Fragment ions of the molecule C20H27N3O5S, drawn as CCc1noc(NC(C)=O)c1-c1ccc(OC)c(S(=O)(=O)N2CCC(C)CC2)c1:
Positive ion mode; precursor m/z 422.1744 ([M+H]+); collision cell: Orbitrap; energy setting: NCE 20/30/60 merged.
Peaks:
98.096 677
116.049 193
144.044 157
162.055 388
172.039 152
200.070 182
298.111 212
335.106 217
363.137 349
367.131 209
380.163 209
422.174 999
